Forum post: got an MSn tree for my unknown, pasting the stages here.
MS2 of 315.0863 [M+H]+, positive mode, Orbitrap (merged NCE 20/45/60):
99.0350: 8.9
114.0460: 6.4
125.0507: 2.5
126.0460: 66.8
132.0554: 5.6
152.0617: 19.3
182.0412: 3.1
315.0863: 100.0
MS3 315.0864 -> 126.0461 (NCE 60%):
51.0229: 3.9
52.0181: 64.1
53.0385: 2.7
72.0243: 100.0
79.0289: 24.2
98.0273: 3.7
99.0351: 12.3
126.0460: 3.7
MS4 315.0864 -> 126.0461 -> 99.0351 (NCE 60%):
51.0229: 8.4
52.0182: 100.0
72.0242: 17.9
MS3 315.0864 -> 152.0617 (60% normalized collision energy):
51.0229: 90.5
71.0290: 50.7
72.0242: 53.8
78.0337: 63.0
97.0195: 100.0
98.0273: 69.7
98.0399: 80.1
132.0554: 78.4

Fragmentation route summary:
C13H11F4N4O+ -(C8H6F3NO)-> C5H5FN3+ -(CHN)-> C4H4FN2+
C13H11F4N4O+ -(C6H4F3NO)-> C7H7FN3+
formula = C13H10F4N4O
smiles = c1(C(F)(F)F)cc(OC2CN(c3ncncc3F)C2)ccn1
